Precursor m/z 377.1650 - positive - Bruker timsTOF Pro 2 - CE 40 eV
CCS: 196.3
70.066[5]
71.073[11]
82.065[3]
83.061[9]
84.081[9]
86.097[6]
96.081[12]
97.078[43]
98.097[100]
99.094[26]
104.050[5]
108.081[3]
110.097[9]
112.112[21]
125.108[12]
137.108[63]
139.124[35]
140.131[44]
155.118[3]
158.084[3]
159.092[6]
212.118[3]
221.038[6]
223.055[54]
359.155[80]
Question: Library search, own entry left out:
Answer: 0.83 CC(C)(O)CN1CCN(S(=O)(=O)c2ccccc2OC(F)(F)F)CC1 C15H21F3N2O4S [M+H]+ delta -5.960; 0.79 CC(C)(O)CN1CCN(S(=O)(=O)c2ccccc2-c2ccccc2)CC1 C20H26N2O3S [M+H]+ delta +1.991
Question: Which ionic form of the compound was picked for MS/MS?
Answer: [M+H]+
Question: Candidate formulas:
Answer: C18H24N4O3S (+2.2 ppm), C14H23F2N6O2P (-2.9 ppm), C15H23ClF2N6O (-3.4 ppm), C17H29ClF4S (-9.9 ppm); 98 CHNOPSFCl formulas within 10 ppm
Question: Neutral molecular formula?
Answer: C18H24N4O3S
Question: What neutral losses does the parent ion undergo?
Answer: H2O (water) to 359.155
Question: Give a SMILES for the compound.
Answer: CC(C)(O)CN1CCN(S(=O)(=O)c2cnc(-c3ccccc3)nc2)CC1
